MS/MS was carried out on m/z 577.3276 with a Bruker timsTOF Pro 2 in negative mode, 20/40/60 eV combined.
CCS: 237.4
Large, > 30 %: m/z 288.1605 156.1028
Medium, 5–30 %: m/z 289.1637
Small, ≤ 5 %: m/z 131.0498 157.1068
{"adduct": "[2M-H]-", "formula": "C17H23NO3", "fragments": "288.1605 C17H22NO3-; 156.1028 C8H14NO2-; 131.0498 C9H7O-", "smiles": "c1(CC(=O)N2CCCC(CCC(=O)O)C2)cccc(C)c1"}
